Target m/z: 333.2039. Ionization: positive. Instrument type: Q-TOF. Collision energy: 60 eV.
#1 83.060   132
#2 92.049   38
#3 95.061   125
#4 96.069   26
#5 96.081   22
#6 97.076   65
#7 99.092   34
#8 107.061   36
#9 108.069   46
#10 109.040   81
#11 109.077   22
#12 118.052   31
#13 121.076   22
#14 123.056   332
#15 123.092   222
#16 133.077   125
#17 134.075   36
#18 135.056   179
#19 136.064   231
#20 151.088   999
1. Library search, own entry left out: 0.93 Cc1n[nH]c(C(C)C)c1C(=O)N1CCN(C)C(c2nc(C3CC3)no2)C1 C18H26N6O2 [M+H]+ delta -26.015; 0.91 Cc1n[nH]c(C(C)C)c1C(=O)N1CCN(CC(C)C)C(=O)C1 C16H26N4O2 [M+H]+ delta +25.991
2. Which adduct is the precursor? [M+H]+
3. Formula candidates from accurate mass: C11H27F3N6S (-1.1 ppm), C16H24N6O2 (+1.7 ppm), C15H28F4O3 (-2.5 ppm); 28 CHNOPSFCl formulas within 10 ppm
4. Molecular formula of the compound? C16H24N6O2
5. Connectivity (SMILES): Cc1noc(C2CN(C(=O)c3c(C)n[nH]c3C(C)C)CCN2C)n1
